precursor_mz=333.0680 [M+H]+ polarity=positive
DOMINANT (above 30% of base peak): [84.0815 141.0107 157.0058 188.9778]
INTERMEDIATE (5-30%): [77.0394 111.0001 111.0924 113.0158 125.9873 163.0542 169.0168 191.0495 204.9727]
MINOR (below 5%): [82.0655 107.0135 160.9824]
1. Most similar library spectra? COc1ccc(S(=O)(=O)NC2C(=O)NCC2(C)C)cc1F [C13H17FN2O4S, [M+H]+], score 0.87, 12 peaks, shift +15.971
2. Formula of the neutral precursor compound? C13H17ClN2O4S
3. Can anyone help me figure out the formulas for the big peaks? 188.9778 C7H6ClO2S+, 141.0107 C7H6ClO+, 111.0001 C6H4Cl+, 84.0815 C5H10N+, 77.0394 C6H5+
4. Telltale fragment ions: 77.0394 = phenyl
5. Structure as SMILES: COc1ccc(S(=O)(=O)NC2CCCCNC2=O)cc1Cl
6. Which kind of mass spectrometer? Bruker timsTOF Pro 2
7. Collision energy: 40 eV
8. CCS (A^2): 174.0
